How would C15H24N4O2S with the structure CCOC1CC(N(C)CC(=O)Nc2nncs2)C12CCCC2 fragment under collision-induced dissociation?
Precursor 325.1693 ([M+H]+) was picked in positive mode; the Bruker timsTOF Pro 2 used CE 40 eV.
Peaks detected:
{"mass": [150.1286,125.0966,107.0861,105.0705,102.0127,97.1021,97.0655,91.0549,81.0706,79.0549,77.0393,67.0549], "intensity": [0.04,0.81,0.22,0.05,0.05,0.03,0.96,0.11,0.07,1.00,0.17,0.03], "annotation": ["C10H16N+","C8H13O+","C8H11+","C8H9+","C2H4N3S+","C7H13+","C6H9O+","C7H7+","C6H9+","C6H7+","C6H5+","C5H7+"]}
